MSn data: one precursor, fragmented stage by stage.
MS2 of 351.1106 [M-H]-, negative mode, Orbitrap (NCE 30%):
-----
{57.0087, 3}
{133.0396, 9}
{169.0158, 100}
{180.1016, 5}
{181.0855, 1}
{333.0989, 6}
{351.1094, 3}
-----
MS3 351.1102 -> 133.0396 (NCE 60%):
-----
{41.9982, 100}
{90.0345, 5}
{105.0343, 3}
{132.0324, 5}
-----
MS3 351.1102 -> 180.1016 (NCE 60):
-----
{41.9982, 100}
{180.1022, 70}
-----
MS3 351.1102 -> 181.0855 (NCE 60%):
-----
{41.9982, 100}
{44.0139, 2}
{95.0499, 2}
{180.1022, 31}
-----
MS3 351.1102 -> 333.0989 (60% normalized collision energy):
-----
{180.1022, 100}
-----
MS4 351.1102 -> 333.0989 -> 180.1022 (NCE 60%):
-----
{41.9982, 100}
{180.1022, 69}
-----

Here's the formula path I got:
C17H20ClN2O4- -(C7H6ClNO2)-> C10H14NO2-
C17H20ClN2O4- -(H2O)-> C17H18ClN2O3- -(C7H4ClNO)-> C10H14NO2-
Question: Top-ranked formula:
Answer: C17H21ClN2O4
Question: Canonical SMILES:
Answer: CC1(C(=O)O)CCC(C(=O)NNC(=O)c2ccccc2Cl)C1(C)C
